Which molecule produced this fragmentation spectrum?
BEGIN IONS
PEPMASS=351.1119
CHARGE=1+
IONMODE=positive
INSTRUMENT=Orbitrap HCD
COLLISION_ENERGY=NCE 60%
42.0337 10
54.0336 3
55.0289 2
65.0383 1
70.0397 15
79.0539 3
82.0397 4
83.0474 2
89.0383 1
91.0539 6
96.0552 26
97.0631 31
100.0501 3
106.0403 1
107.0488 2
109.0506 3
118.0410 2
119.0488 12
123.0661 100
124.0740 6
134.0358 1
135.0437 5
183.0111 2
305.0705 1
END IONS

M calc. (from [M+H]+): 351.1119 - 1.0073 = 350.1046 Da
Elemental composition C15H18N4O4S (-0.7 ppm, RDBE 9), picked from 54 formulas within 5 ppm.
Formulas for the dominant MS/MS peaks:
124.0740 C5H8N4+, loss of C10H11O4S
123.0661 C5H7N4+, loss of C10H12O4S
119.0488 C8H7O+, loss of C7H12N4O3S
97.0631 C4H7N3+, loss of C11H12NO4S
96.0552 C4H6N3+, loss of C11H13NO4S
70.0397 C2H4N3+, loss of C13H15NO4S
42.0337 C2H4N+, loss of C13H15N3O4S
Rough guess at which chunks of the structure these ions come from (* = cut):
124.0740 *N1CCn2cnnc2C1
123.0661 *N1CCn2cnnc2C1
119.0488 *C(=O)c1cc(*)ccc1C
70.0397 *c1nncn1*
The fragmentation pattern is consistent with CCOC(=O)c1cc(S(=O)(=O)N2CCn3cnnc3C2)ccc1C, formula C15H18N4O4S.
